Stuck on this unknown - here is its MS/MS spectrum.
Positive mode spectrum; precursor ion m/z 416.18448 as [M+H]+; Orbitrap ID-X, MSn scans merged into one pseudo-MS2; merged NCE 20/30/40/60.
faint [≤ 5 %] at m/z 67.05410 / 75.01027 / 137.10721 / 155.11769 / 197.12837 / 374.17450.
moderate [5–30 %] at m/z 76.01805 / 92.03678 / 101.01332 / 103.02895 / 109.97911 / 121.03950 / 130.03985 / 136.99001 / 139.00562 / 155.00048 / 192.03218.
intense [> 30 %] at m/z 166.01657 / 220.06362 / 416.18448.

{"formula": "C21H26ClN5O2", "smiles": "CC(=O)N1CCN(CC#CCOC2CCN(c3ncc(C#N)cc3Cl)CC2)CC1"}
